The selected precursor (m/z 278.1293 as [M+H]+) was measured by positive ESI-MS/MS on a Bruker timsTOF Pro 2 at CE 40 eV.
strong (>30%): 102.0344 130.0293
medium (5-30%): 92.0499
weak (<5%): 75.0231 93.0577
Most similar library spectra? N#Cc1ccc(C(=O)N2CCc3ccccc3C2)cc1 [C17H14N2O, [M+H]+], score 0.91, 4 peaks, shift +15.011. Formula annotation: C17H15N3O. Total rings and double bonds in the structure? 12. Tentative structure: N#Cc1cccc(C(=O)N(Cc2ccccn2)C2CC2)c1. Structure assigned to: 3-cyano-N-cyclopropyl-N-[(pyridin-2-yl)methyl]benzamide.
